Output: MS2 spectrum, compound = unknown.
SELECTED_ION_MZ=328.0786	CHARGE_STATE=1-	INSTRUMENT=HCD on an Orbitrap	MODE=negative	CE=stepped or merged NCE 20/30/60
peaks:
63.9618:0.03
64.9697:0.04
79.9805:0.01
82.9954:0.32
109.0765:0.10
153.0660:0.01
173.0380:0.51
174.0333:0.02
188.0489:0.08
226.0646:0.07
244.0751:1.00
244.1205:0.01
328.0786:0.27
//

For [M-H]- the neutral molecule weighs 328.0786 + 1.0073 = 329.0859.
There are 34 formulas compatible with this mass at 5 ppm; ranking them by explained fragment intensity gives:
C10H17F2N3O5S +0.5 ppm, 99%
C13H19N3O3S2 -2.8 ppm, 99%
C13H16FN3O4S +4.0 ppm, 99%
C8H20ClN7OS2 -0.2 ppm, 96%
C14H12FN7S 0.0 ppm, 95%
Tie-break: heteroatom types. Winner C13H19N3O3S2 (-2.8 ppm, RDBE 6); runner-up C10H17F2N3O5S needs more element kinds.
Assigned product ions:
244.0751 C9H14N3O3S-, loss of C4H4S
226.0646 C9H12N3O2S-, loss of C4H6OS
188.0489 C6H10N3O2S-, loss of C7H8OS
173.0380 C6H9N2O2S-, loss of C7H9NOS
109.0765 C6H9N2-, loss of C7H9NO3S2
82.9954 C4H3S-, loss of C9H15N3O3S
64.9697 HO2S-, loss of C13H17N3OS
It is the C13H19N3O3S2 compound drawn as Cc1nn(C)c(C)c1S(=O)(=O)NCC(C)(O)c1cccs1.
